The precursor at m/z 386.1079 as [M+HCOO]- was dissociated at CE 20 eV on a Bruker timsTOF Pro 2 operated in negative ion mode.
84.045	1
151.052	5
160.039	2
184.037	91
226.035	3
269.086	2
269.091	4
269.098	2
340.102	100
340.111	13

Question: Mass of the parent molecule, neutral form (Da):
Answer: 341.1100
Question: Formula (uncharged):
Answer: C14H14F3N5O2
Question: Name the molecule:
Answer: 4-({1-[2-(trifluoromethyl)phenyl]-1H-1,2,3-triazol-4-yl}formamido)butanamide
Question: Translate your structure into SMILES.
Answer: NC(=O)CCCNC(=O)c1cn(-c2ccccc2C(F)(F)F)nn1
